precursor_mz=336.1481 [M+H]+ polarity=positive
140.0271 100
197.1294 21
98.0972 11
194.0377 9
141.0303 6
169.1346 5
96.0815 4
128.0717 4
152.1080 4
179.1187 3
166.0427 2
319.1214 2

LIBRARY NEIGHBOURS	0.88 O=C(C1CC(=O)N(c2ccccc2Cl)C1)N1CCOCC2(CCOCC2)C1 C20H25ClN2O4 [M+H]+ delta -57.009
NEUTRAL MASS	335.1401
CANDIDATE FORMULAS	C12H25ClF3N3S (-0.5 ppm), C17H22ClN3O2 (+2.3 ppm), C10H24F2N3O5P (-4.0 ppm), C14H22FNO7 (+8.3 ppm); 49 CHNOPSFCl formulas within 10 ppm
FORMULA	C17H22ClN3O2
FRAGMENTS	197.1294 C10H17N2O2+; 194.0377 C10H9ClNO+; 169.1346 C9H17N2O+; 152.1080 C9H14NO+; 140.0271 C7H7ClN+; 128.0717 C6H10NO2+; 98.0972 C6H12N+; 96.0815 C6H10N+
GROUPS	amide, lactam, primary amine, benzene ring, piperidine, aryl chloride
SMILES	NCC1CCCN(C(=O)C2CC(=O)N(c3ccccc3Cl)C2)C1
INSTRUMENT	Bruker timsTOF Pro 2
COLLISION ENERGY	40 eV
CCS	177.4
